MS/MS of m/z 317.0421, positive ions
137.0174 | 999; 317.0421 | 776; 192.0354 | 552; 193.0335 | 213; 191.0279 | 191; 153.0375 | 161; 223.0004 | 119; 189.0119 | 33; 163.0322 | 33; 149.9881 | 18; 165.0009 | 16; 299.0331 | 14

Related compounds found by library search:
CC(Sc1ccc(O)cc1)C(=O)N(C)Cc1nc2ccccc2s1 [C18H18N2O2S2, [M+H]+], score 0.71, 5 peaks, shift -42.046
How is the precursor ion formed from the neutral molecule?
[M+H]+
What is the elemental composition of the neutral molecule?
C15H12N2O2S2
Major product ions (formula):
192.0354 C9H8N2OS+; 191.0279 C9H7N2OS+; 137.0174 C6H5N2S+
Give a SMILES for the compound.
N#Cc1ccsc1N1CCC(Sc2ccccc2O)C1=O
Which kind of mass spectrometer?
Bruker timsTOF Pro 2
Energy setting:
20 eV
Collision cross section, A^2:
167.9
